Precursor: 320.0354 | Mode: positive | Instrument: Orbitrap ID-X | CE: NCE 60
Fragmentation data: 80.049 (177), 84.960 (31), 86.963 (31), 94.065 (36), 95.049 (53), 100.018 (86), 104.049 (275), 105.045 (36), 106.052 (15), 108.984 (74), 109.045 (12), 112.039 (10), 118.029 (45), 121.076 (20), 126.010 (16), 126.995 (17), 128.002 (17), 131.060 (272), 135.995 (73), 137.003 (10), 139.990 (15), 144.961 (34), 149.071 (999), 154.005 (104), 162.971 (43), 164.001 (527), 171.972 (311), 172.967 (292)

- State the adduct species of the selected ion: [M+H]+
- Molecular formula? C15H11Cl2N3O
- What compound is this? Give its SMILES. C(#N)c1c(C)cc(C)n(N=Cc2c(Cl)cccc2Cl)c1=O
